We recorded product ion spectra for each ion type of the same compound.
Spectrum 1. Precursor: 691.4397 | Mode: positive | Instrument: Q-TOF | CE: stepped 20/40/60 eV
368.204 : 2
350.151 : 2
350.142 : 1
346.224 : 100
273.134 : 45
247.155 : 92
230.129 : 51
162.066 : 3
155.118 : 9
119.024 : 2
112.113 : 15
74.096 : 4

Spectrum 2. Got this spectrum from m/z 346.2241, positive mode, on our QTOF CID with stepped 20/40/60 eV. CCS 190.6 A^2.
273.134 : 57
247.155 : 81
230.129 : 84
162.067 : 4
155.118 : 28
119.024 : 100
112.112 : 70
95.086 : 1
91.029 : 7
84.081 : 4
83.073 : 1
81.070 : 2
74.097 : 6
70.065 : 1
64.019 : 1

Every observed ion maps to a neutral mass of 345.2162 from 691.4397 as [2M+H]+, 345.2168 from 346.2241 as [M+H]+.
What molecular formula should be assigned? C18H27N5O2
Fragment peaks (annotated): from the [2M+H]+ precursor, 346.224 C18H28N5O2+, 273.134 C14H17N4O2+, 247.155 C13H19N4O+, 230.129 C13H16N3O+, 112.113 C7H14N+
Propose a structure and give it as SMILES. CC(NC(=O)NC(C)(C)C)C1CCCN(C(=O)c2c[nH]c(C#N)c2)C1
State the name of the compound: 3-tert-butyl-1-{1-[1-(5-cyano-1H-pyrrole-3-carbonyl)piperidin-3-yl]ethyl}urea
